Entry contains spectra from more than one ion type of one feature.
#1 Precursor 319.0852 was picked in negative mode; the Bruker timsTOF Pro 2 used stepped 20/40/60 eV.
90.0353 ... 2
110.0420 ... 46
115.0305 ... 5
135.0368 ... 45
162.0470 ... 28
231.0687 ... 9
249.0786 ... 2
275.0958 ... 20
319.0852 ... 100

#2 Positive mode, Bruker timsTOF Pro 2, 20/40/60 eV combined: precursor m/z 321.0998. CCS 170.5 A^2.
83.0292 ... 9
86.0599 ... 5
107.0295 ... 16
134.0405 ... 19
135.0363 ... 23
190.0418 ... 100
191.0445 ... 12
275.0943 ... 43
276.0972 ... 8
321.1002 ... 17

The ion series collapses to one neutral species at 320.0925 from 319.0852 as [M-H]-; 320.0925 from 321.0998 as [M+H]+.
Write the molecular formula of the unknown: C14H13FN4O4
Fragmentation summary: from the [M-H]- precursor, 275.0958 C13H12FN4O2-; 231.0687 C11H8FN4O-; 162.0470 C8H5FN3-
Deduced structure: O=C(O)C1CN(C(=O)c2cnn(-c3ccc(F)cc3)n2)CCO1
